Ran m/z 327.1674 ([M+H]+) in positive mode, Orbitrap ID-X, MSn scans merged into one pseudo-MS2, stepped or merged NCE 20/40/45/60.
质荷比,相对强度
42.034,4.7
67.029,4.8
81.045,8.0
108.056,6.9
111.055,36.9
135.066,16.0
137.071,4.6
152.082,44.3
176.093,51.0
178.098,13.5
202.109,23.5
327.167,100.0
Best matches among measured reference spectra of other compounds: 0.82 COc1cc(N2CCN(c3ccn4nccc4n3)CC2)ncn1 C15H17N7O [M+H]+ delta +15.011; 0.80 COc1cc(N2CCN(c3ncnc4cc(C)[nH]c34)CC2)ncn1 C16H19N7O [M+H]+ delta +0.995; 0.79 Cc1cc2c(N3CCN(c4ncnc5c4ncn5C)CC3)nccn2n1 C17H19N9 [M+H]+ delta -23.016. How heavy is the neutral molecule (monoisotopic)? 326.1604. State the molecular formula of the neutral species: C15H18N8O. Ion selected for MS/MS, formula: C15H19N8O+. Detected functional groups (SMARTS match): methoxy, piperazine, pyrimidine. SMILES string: COc1cc(N2CCN(c3nccn4c(C)nnc34)CC2)ncn1.
